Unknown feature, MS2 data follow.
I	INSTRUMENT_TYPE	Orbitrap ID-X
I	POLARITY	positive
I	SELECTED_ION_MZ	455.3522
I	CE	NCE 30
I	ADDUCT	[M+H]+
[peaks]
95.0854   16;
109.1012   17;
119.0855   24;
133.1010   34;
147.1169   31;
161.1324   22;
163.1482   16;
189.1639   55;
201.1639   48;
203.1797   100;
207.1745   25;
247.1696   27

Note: [M+H]+ assumed; M = 455.3522 - 1.0073 = 454.3449 Da.
Of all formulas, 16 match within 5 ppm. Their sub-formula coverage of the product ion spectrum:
C30H46O3 +0.5 ppm, 100%
C23H46N6OS -1.0 ppm, 100%
C25H47ClN4O +2.4 ppm, 88%
C24H47N4O2P +2.8 ppm, 100%
C23H43FN6O2 +3.9 ppm, 100%
Equal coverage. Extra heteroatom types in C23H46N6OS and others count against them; C30H46O3 stands (+0.5 ppm, RDBE 8).
With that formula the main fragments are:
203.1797 C15H23+, loss of C15H24O3
201.1639 C15H21+, loss of C15H26O3
189.1639 C14H21+, loss of C16H26O3
147.1169 C11H15+, loss of C19H32O3
133.1010 C10H13+, loss of C20H34O3
What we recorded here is 3-Hydroxy-11-ursen-28,13-olide, with formula C30H46O3 and SMILES CC1CCC23CCC4(C)C5(C)CCC6C(C)(C)C(O)CCC6(C)C5C=CC4(OC2=O)C3C1C.
Which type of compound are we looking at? Triterpenoids
Where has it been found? Eucalyptus tereticornis, Eucalyptus camaldulensis
